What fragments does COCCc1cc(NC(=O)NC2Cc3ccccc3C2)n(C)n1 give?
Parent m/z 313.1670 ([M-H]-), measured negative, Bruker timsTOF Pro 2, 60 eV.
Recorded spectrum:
94.0417 (320, C4H4N3-), 107.0500 (41), 120.0577 (22, C6H6N3-), 139.0755 (999), 152.0842 (108, C7H10N3O-), 154.0981 (79, C7H12N3O-)
